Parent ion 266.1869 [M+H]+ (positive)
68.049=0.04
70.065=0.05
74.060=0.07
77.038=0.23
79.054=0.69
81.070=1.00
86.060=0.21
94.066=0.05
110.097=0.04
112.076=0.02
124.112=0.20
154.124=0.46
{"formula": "C14H23N3O2", "fragments": "154.124 C9H16NO+, 124.112 C8H14N+, 86.060 C4H8NO+, 81.070 C6H9+, 79.054 C6H7+, 77.038 C6H5+, 74.060 C3H8NO+, 70.065 C4H8N+", "smiles": "CC(C)c1nnc(CN2CCOC3(CCCC3)C2)o1", "instrument": "Bruker timsTOF Pro 2", "collision_energy": "60 eV", "ccs": "167.1"}
